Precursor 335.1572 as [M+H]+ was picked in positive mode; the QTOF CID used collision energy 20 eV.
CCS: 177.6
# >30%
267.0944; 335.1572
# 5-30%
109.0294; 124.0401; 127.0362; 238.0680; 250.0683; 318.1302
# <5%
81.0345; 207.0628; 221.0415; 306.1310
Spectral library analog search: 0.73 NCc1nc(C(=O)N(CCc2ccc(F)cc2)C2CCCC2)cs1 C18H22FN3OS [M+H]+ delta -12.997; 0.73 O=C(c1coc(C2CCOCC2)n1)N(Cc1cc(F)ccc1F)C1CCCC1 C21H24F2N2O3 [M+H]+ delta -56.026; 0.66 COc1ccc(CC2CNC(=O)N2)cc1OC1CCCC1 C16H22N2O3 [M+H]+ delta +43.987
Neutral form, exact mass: 334.1493
Possible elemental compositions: C13H18N8O3 (-0.8 ppm), C18H20F2N2O2 (+1.9 ppm), C12H22N4O7 (+3.2 ppm); 51 CHNOPSFCl formulas within 10 ppm
What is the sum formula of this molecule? C18H20F2N2O2
Can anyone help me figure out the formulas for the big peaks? 318.1302 C18H18F2NO2+, 267.0944 C13H13F2N2O2+, 250.0683 C13H10F2NO2+, 238.0680 C12H10F2NO2+, 124.0401 C6H6NO2+
Common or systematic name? 5-(aminomethyl)-N-cyclopentyl-N-[(2,5-difluorophenyl)methyl]furan-3-carboxamide
Putative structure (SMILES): NCc1cc(C(=O)N(Cc2cc(F)ccc2F)C2CCCC2)co1
